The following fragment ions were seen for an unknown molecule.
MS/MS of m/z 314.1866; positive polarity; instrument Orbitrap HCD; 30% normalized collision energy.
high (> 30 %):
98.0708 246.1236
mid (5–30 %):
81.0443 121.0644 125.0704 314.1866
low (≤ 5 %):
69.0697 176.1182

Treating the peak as [M+H]+ leaves a neutral of 314.1866 - 1.0073 = 313.1793 Da.
We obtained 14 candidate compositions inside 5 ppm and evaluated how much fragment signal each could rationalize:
C9H25FN7O2P +0.6 ppm, 86%
C18H23N3O2 +0.9 ppm, 100%
C11H23N9S -1.2 ppm, 88%
C8H21F2N9O2 +2.2 ppm, 86%
C13H24ClN7 +3.7 ppm, 88%
Alternative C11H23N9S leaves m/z 121.0644 unexplained; C18H23N3O2 annotates it as C8H9O+.
Fragment-based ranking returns C18H23N3O2; error = +0.9 ppm, RDBE = 9.
So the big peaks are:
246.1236 C13H16N3O2+, loss of C5H8
176.1182 C10H14N3+, loss of C8H10O2
121.0644 C8H9O+, loss of C10H15N3O
98.0708 C4H8N3+, loss of C14H16O2
81.0443 C4H5N2+, loss of C14H19NO2
Annotation: n1cc(NC(=O)Cc2cccc(OC)c2)c(C)n1C1CCCC1, C18H23N3O2
